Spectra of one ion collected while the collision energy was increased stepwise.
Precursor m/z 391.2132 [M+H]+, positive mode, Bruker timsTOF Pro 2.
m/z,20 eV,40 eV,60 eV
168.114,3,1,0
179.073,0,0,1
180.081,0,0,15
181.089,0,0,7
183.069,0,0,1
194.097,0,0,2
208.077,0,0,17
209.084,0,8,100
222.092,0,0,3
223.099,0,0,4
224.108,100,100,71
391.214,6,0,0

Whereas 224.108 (C15H14NO+) is the most intense fragment under gentle conditions, 209.084 (C12H9N4+) prevails under harsh ones.
Question: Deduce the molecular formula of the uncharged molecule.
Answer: C23H26N4O2
Question: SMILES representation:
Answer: N1(C(=O)c2ccccc2Nc2cccc(C)c2C)CCOC(Cn2cccn2)C1
